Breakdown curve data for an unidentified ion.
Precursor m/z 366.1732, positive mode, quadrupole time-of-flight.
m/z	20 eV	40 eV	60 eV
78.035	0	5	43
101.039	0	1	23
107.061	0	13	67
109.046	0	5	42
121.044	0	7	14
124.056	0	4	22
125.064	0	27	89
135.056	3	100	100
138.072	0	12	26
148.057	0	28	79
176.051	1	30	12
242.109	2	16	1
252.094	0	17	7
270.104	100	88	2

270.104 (C15H13FN3O+) rules the low-energy spectrum, and 135.056 (C7H7N2O+) rules the high-energy one.
{"adduct": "[M+H]+", "formula": "C20H20FN5O", "smiles": "Cc1cc(F)ccc1-n1cc(C(=O)N(c2ccccn2)C2CCCC2)nn1", "name": "N-cyclopentyl-1-(4-fluoro-2-methylphenyl)-N-(pyridin-2-yl)-1H-1,2,3-triazole-4-carboxamide"}
